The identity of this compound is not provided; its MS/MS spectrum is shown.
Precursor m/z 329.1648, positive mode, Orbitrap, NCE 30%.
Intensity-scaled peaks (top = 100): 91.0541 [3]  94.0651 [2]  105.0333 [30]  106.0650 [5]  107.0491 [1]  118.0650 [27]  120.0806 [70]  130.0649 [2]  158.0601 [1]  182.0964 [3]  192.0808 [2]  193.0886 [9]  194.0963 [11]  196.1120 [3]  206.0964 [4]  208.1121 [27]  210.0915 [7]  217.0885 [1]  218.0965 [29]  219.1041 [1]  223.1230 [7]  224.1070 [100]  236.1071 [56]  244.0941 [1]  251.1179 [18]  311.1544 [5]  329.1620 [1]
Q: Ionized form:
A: [M+H]+
Q: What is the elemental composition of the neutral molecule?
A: C22H20N2O
Q: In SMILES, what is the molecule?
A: O=C(c1ccccc1)C1N(c2ccccc2)CCN1c1ccccc1
